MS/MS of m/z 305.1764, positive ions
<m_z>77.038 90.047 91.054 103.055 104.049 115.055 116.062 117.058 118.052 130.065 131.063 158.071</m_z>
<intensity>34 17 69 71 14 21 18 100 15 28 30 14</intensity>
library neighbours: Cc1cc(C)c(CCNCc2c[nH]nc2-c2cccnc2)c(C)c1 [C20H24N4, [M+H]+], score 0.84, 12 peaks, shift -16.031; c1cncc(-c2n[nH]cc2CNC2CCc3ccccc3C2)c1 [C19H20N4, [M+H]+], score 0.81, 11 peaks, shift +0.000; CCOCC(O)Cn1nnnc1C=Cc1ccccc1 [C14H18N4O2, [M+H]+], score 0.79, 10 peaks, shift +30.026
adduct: [M+H]+
neutral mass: 304.1688
formula: C19H20N4
diagnostic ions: 77.038 = phenyl
groups: secondary amine; benzene ring; pyridine; pyrazole
smiles: c1ccc(C2(CNCc3c[nH]nc3-c3cccnc3)CC2)cc1
instrument: Bruker timsTOF Pro 2
collision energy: 60 eV
ccs: 169.6
